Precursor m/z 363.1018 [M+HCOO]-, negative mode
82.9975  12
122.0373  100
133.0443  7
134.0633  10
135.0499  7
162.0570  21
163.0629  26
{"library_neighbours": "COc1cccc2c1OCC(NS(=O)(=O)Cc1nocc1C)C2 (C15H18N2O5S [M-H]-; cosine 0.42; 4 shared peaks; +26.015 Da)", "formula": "C16H18N2O3S", "fragments": "162.0570 C9H8NO2-, 122.0373 C7H6O2-", "smiles": "COc1cccc2c1OCC(NC(=O)NCc1cccs1)C2", "instrument": "Bruker timsTOF Pro 2", "collision_energy": "60 eV", "ccs": "191.8"}
